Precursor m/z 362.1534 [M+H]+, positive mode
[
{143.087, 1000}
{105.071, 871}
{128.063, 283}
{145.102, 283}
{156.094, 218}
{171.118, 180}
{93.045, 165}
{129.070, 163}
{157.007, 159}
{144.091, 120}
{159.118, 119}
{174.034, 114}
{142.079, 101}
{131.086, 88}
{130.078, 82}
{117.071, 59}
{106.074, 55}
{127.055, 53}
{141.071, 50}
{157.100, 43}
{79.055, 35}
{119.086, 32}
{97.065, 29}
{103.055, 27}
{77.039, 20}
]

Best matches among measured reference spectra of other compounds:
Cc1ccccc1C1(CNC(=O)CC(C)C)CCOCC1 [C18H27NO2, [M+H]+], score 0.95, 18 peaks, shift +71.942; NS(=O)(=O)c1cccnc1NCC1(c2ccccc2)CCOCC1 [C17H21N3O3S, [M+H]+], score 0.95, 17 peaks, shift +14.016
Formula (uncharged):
C18H23N3O3S
How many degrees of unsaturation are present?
9
Deduced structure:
NS(=O)(=O)c1cccnc1NCC1(c2ccccc2C)CCOCC1
Which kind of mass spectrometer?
Bruker timsTOF Pro 2
Collision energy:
40 eV
Collision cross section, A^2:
180.0
